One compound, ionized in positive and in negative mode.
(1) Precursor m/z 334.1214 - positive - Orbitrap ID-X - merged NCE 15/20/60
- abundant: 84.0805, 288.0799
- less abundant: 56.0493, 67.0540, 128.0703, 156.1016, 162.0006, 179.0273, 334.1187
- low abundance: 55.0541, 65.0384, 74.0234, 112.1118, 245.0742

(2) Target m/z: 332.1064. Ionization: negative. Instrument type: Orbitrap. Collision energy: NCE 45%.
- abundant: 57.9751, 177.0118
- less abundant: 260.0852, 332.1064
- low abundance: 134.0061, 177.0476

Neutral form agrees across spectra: 333.1141 from 334.1214 as [M+H]+, 333.1137 from 332.1064 as [M-H]-.
Formula	C16H19N3O3S
Fragments	from the [M-H]- precursor, 260.0852 C13H14N3OS-
Smiles	CCOC(=O)N1CCC(n2c(=S)[nH]c3ccccc3c2=O)CC1
